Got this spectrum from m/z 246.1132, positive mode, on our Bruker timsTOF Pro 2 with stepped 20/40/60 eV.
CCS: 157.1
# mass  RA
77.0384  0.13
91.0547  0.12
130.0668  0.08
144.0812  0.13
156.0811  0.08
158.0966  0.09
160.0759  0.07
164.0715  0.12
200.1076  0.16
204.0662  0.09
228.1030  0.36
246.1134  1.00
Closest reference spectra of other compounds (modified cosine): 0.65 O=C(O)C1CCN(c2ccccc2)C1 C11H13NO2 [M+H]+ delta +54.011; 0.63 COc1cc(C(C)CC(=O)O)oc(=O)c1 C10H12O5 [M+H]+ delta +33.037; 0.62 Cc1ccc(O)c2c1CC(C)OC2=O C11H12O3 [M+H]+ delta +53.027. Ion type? [M+H-CH3OH]+. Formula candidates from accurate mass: C12H20FNO5 (-1.5 ppm), C15H19NO4 (+2.6 ppm), C13H21F2NOS (+3.4 ppm), C13H24FNS2 (-4.6 ppm); 16 CHNOPSFCl formulas within 10 ppm. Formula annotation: C15H19NO4. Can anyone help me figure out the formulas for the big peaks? 228.1030 C14H14NO2+, 204.0662 C11H10NO3+, 200.1076 C13H14NO+, 164.0715 C9H10NO2+, 158.0966 C11H12N+, 144.0812 C10H10N+, 91.0547 C7H7+, 77.0384 C6H5+. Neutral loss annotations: H2O (water) to 228.1030; CH2O2 (formic acid (or H2O + CO)) to 200.1076. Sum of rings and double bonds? 7. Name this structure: 5-(1-methoxycyclobutaneamido)-2,4-dimethylbenzoic acid. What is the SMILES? COC1(C(=O)Nc2cc(C(=O)O)c(C)cc2C)CCC1.
